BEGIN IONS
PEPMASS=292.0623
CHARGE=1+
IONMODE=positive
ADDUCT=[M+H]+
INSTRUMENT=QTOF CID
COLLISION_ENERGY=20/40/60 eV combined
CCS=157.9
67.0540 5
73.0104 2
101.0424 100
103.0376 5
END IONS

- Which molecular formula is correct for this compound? C12H12F3NO2S
- Identify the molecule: 2,4,5-trifluoro-3-hydroxy-N-(thian-3-yl)benzamide
- Give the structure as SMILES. O=C(NC1CCCSC1)c1cc(F)c(F)c(O)c1F
